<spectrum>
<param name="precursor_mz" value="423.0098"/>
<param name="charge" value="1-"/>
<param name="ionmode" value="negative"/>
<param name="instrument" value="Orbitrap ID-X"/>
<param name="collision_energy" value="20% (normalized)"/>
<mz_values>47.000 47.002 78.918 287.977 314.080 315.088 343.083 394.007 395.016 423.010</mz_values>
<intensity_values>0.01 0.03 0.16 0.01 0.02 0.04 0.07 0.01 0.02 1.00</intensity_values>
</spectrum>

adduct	[M-H]-
neutral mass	424.0171
formula	C19H13BrN4O3
fragments	343.083 C19H11N4O3-; 315.088 C18H11N4O2-
smiles	Oc1cccc(-c2nc3cnc(Br)cn3c2Nc2ccc3c(c2)OCO3)c1
name	3-{3-[(2H-1,3-BENZODIOXOL-5-YL)AMINO]-6-BROMOIMIDAZO[1,2-A]PYRAZIN-2-YL}PHENOL
